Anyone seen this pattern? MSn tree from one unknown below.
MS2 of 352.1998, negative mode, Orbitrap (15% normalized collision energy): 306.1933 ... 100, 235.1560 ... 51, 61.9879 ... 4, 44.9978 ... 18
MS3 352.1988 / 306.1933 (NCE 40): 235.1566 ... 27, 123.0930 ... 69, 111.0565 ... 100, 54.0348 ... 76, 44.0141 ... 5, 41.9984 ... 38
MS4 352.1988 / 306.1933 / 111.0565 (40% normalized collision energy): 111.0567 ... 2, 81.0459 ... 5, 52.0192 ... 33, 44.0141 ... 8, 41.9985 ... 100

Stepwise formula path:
C16H26N5O4-, minus CH2O2 gives C15H24N5O2-, minus C10H17N3O gives C5H7N2O-
adduct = [M+HCOO]-
formula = C15H25N5O2
smiles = CCNC(=O)N1CCC(NC(=O)c2cc(C(C)C)nn2C)C1
